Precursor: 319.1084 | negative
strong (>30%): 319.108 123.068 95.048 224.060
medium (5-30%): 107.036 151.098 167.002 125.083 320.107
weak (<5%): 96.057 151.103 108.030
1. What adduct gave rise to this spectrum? [M-H]-
2. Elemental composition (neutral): C14H17ClN6O
3. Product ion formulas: 224.060 C10H11ClN3O-, 167.002 C7H4ClN2O-, 151.098 C7H11N4-, 125.083 C5H9N4-, 123.068 C5H7N4-, 107.036 C4H3N4-, 96.057 C4H6N3-
4. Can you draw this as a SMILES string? C(NC(=O)C1Cn2c(C)nnc2CN1C)c1ccc(Cl)cn1
5. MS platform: Bruker timsTOF Pro 2
6. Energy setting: stepped 20/40/60 eV
7. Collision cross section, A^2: 175.5
